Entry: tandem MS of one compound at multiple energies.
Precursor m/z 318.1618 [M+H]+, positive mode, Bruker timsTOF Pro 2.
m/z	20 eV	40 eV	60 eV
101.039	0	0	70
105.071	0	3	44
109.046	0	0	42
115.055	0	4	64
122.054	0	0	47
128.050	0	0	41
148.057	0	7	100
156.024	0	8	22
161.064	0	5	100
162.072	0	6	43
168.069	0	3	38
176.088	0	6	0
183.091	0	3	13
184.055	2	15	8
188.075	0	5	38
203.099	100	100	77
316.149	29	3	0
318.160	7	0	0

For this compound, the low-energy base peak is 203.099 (C12H12FN2+) and the high-energy base peak is 148.057 (C9H7FN+).
{"fragments": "203.099 C12H12FN2+, 188.075 C11H9FN2+, 184.055 C12H7FN+, 183.091 C12H11N2+, 162.072 C10H9FN+, 161.064 C10H8FN+, 156.024 C10H3FN+, 148.057 C9H7FN+", "formula": "C17H20FN3O2", "smiles": "Cc1cnn(-c2ccc(C(C)NC(=O)C3CCCO3)cc2F)c1"}
